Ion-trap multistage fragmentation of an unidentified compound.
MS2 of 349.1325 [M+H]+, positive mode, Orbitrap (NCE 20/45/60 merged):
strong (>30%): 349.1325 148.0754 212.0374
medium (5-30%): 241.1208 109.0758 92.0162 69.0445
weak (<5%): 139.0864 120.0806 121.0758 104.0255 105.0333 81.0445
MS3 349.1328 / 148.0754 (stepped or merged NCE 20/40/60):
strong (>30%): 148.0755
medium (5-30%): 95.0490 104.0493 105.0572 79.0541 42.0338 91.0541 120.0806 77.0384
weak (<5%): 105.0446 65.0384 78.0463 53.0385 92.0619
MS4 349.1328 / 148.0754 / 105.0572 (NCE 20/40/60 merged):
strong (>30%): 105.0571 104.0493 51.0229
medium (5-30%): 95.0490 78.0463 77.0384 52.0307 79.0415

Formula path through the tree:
C16H21N4O3S+, minus C7H11N3O2S gives C9H10NO+, minus C2H3O gives C7H7N+
formula: C16H20N4O3S
smiles: c1(S(=O)(=O)N(C)C)ccc(C(=O)N2CC(Cn3ccnc3)C2)cc1
